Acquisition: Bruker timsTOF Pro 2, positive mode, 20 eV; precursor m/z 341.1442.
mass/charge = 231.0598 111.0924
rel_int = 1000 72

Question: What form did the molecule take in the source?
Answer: [M+H]+
Question: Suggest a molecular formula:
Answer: C18H20N4OS
Question: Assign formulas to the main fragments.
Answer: 231.0598 C12H11N2OS+, 111.0924 C6H11N2+
Question: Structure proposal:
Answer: c1(-c2cnc(NC(=O)NCCn3cccc3)s2)ccc(C)cc1C
